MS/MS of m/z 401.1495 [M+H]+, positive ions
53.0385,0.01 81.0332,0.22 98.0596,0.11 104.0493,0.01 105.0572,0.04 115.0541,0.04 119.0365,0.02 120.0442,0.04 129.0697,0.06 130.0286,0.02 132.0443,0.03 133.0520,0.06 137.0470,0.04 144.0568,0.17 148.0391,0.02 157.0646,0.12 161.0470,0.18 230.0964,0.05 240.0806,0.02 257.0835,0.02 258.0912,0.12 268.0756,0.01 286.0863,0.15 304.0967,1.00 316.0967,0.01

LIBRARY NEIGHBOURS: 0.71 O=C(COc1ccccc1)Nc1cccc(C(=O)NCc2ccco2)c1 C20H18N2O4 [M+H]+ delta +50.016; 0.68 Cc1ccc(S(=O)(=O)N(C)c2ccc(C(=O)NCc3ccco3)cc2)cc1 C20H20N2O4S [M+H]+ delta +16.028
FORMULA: C24H20N2O4
SMILES: O=C(COc1ccc2ccccc2c1)Nc1ccccc1C(=O)NCc1ccco1
INSTRUMENT: Orbitrap ID-X
COLLISION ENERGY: NCE 15/20/60 merged
